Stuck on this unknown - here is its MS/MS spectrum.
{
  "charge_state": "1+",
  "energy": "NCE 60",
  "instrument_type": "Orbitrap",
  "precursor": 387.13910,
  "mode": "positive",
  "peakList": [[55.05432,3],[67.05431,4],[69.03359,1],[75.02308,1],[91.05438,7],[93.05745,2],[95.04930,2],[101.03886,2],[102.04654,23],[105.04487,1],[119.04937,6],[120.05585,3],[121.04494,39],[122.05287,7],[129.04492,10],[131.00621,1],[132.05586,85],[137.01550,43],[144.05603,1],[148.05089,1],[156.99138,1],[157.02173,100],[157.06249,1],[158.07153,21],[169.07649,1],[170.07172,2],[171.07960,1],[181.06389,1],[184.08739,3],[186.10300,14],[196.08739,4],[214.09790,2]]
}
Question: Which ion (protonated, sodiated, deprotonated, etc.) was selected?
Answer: [M+H]+
Question: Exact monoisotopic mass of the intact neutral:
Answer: 386.1310
Question: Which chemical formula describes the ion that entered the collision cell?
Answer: C20H21ClFN4O+
Question: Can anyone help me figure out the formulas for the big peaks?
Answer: 158.07153 C9H8N3+, 157.02173 C8H7ClF+, 137.01550 C8H6Cl+, 132.05586 C7H6N3+, 121.04494 C8H6F+
Question: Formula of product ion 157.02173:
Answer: C8H7ClF+
Question: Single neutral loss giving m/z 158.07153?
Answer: C11H13ClFNO
Question: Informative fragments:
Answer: 91.05438 = benzyl/tropylium
Question: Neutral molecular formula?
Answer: C20H20ClFN4O
Question: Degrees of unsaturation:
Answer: 12
Question: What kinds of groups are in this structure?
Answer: amide, aniline nitrogen, nitrile, benzene ring, pyridine, piperidine, aryl fluoride
Question: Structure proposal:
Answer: C(=O)(NC(C)c1ccc(Cl)c(F)c1)C1CCN(c2ccc(C#N)cn2)CC1
